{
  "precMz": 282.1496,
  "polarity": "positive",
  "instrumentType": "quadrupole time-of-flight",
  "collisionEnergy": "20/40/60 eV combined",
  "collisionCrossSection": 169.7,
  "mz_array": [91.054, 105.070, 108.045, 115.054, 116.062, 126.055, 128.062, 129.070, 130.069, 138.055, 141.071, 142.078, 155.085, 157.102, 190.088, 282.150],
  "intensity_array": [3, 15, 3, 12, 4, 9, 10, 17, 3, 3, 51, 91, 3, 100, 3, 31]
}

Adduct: [M+H-H2O]+
Neutral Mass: 299.1521
Precursor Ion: C18H20NO2+
Fragments: 157.102 C12H13+, 142.078 C11H10+, 141.071 C11H9+
Formula: C18H21NO3
Rdbe: 9
Groups: carboxylic acid, amide, benzene ring, piperidine, pyrrolidine
Smiles: Cc1ccc(C23CC2CN(C(=O)C2CCC2C(=O)O)C3)cc1
